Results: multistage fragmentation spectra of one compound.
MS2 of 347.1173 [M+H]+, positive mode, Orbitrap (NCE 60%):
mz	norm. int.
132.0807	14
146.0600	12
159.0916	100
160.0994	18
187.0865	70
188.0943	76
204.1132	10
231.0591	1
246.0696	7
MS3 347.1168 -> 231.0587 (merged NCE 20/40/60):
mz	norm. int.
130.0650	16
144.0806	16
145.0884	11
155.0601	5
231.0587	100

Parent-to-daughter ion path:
C16H19N4O3S+ -(C4H8N2O2)-> C12H11N2OS+
{"formula": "C16H18N4O3S", "smiles": "CC(=O)NC1=NN(C(C)=O)C2(S1)C(=O)N(C)c1c(C)cc(C)cc12"}
